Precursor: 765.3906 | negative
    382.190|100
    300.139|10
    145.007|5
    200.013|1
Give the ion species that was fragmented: [2M-H]-
Formula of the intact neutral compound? C17H29N5O3S
Can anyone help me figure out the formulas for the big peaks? 382.190 C17H28N5O3S-, 145.007 C4H5N2O2S-
Ring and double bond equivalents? 6
Annotated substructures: amide, tertiary amine, sulfonamide, piperidine, pyrazole
Can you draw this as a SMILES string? Cn1cc(S(=O)(=O)NCC(=O)NC2CCN(CC3CCCC3)CC2)cn1
Instrument: Bruker timsTOF Pro 2
CE: 60 eV
Collision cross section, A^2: 279.7
